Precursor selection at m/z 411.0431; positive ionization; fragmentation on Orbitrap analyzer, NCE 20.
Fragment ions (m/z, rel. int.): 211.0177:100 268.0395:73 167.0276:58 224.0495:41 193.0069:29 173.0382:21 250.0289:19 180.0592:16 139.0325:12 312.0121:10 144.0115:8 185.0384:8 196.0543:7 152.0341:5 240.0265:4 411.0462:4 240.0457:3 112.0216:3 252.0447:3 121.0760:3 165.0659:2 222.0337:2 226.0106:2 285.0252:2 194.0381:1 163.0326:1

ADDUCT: [M+H]+
CANDIDATE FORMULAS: C15H14N4O6S2 (+0.8 ppm), C15H12ClFN6O3S (-1.4 ppm), C18H13F3N2O2S2 (-3.0 ppm), C22H13F2O2PS (+4.0 ppm), C13H11ClF4N6OS (+4.5 ppm); 143 CHNOPSFCl formulas within 5 ppm
FORMULA: C15H14N4O6S2
FRAGMENTS: 268.0395 C10H10N3O4S+; 250.0289 C10H8N3O3S+; 224.0495 C9H10N3O2S+; 211.0177 C8H7N2O3S+; 193.0069 C8H5N2O2S+; 180.0592 C8H10N3S+; 173.0382 C6H9N2O2S+; 167.0276 C7H7N2OS+
GROUPS: carboxylic acid; amide; lactam; thioether; thiazole
SMILES: Nc1nc(C(=CCC(=O)O)C(=O)NC2C(=O)N3C(C(=O)O)=CCSC23)cs1
NAME: ceftibuten
